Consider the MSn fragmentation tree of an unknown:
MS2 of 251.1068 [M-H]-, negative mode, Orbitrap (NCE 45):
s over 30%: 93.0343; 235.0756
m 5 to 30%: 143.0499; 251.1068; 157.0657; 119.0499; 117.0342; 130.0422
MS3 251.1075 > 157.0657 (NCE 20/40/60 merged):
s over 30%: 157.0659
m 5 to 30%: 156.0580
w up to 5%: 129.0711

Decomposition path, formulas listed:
C17H15O2- -(C6H6O)-> C11H9O-
Formula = C17H16O2
Smiles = C=CC(C=Cc1ccc(O)cc1)c1ccc(O)cc1
Name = (-)-nyasol
Reported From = Anemarrhena asphodeloides, Hypoxis angustifolia and 6 more
